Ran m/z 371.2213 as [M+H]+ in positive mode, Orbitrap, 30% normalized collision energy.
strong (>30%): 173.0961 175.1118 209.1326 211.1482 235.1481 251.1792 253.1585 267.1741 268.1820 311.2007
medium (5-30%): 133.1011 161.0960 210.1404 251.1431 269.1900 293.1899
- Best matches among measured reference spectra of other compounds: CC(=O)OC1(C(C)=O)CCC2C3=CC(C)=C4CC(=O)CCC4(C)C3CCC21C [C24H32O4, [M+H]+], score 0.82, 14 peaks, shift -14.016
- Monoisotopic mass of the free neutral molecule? 370.2144
- Proposed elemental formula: C23H30O4
- What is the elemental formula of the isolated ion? C23H31O4+
- What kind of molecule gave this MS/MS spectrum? Steroids and steroid derivatives / Pregnane steroids
- Please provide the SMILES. CC(=O)OC1(C(C)=O)CCC2C3C=C(C)C4=CC(=O)CCC4C3CCC21C
- Any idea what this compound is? Nomegestrol acetate
